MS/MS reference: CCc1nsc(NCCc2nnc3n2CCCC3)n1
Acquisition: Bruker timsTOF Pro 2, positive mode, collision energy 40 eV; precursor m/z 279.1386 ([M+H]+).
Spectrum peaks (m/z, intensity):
above 30% of base peak: 150.103 [C8H12N3+]
5-30%: 108.056 [C5H6N3+]; 142.044 [C5H8N3S+]
CCS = 164.9
